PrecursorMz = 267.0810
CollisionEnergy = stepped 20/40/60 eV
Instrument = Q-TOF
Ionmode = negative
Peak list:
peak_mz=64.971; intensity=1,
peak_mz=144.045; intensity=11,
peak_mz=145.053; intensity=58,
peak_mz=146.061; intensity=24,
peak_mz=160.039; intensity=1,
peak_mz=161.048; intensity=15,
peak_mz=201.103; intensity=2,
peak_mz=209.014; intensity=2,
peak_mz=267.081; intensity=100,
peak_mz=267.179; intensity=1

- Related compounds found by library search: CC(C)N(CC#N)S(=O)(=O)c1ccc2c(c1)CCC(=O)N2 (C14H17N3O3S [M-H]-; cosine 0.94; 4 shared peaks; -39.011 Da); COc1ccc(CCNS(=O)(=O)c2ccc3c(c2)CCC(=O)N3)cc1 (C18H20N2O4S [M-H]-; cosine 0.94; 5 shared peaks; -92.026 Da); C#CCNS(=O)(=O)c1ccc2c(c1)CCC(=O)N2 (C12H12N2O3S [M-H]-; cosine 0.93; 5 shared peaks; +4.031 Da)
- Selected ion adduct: [M-H]-
- Which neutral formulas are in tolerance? C12H16N2O3S (+0.4 ppm), C10H10F2N6O (-0.5 ppm), C10H13FN6S (-8.8 ppm); 30 CHNOPSFCl formulas within 10 ppm
- What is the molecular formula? C12H16N2O3S
- Assign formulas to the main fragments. 146.061 C9H8NO-; 145.053 C9H7NO-; 144.045 C9H6NO-
- RDBE: 6
- Which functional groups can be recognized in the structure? lactam, sulfonamide, benzene ring
- Identify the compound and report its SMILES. CCCNS(=O)(=O)c1ccc2c(c1)CCC(=O)N2
